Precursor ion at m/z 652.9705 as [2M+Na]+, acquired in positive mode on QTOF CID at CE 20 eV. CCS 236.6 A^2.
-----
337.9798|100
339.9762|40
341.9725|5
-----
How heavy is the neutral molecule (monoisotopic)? 314.9903. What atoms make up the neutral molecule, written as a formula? C11H10ClN3O2S2.
